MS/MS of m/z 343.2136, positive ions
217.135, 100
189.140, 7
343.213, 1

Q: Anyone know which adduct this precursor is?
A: [M+H]+
Q: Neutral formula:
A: C19H26N4O2
Q: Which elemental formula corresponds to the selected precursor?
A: C19H27N4O2+
Q: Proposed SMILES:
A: CN(Cc1noc(C(C)(C)C)n1)C1CCN(Cc2ccccc2)C1=O
Q: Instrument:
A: Bruker timsTOF Pro 2
Q: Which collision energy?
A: 20 eV
Q: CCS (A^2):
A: 185.4
